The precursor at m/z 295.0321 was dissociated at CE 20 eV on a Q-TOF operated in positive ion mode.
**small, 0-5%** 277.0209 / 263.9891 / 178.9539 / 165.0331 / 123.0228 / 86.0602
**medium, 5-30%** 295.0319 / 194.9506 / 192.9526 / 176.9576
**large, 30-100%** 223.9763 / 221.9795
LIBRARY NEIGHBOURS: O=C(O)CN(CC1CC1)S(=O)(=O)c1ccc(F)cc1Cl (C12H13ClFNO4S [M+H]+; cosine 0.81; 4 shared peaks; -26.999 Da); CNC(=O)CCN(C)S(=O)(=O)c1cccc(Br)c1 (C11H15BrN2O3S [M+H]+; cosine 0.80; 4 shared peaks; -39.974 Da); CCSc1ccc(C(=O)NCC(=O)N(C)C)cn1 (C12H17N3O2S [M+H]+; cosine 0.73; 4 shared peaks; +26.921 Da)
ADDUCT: [M+H]+
FORMULA: C10H12ClFN2O3S
PRECURSOR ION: C10H13ClFN2O3S+
FRAGMENTS: 221.9795 C7H6ClFNO2S+, 192.9526 C6H3ClFO2S+, 176.9576 C6H3ClFOS+, 165.0331 C4H9N2O3S+, 86.0602 C4H8NO+
SMILES: CNC(=O)CCNS(=O)(=O)c1ccc(F)cc1Cl
